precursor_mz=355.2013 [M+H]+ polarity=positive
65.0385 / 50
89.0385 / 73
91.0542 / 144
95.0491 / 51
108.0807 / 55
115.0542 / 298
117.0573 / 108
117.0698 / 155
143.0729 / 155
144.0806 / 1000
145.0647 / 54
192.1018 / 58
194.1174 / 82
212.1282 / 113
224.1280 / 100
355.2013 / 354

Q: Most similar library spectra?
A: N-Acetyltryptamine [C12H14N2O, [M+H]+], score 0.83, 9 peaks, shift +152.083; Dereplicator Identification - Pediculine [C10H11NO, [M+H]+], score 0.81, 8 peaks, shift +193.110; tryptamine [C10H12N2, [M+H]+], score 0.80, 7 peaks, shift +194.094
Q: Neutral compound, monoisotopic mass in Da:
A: 354.1943
Q: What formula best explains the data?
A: C21H26N2O3
Q: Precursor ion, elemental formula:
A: C21H27N2O3+
Q: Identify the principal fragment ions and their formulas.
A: 224.1280 C12H18NO3+; 212.1282 C11H18NO3+; 144.0806 C10H10N+; 143.0729 C10H9N+; 117.0698 C9H9+; 117.0573 C8H7N+; 115.0542 C9H7+; 91.0542 C7H7+
Q: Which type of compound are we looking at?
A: Yohimbine alkaloids
Q: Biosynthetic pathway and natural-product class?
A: Alkaloids > Tryptophan alkaloids > Yohimbine-like alkaloids
Q: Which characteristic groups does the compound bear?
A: ester; alcohol; methoxy; tertiary amine; benzene ring; indole; piperidine
Q: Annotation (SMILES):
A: COC(=O)C1C(O)CCC2CN3CCc4c([nH]c5ccccc45)C3CC21
Q: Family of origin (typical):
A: Apocynaceae
Q: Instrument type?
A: Orbitrap ID-X, MSn scans merged into one pseudo-MS2
Q: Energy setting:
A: stepped or merged NCE 20/40/45/60
